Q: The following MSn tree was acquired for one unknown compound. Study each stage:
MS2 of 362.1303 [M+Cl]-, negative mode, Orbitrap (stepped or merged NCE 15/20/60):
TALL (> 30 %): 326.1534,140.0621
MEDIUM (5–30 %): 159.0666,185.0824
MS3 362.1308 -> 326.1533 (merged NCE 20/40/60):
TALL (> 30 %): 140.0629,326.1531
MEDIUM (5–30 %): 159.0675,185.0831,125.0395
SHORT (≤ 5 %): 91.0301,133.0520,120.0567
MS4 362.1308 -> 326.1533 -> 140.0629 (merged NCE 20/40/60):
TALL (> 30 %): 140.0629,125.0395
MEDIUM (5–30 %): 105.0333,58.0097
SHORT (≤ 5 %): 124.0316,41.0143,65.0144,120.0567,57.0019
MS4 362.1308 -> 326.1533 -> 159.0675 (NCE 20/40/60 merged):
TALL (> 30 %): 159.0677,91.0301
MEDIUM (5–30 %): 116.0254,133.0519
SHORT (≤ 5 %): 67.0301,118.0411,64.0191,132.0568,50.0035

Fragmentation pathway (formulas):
C16H18ClFN7- -(ClH)-> C16H17FN7- -(C10H10N4)-> C6H7FN3-
C16H18ClFN7- -(ClH)-> C16H17FN7- -(C8H10FN3)-> C8H7N4-
formula: C16H18FN7
smiles: CCc1ncnc(N2CCN(c3ncnc4cc[nH]c34)CC2)c1F
